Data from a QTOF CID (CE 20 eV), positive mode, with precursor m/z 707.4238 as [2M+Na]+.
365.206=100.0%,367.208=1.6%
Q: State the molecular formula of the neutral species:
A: C18H26N6O
Q: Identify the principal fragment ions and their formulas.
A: 365.206 C18H26N6NaO+
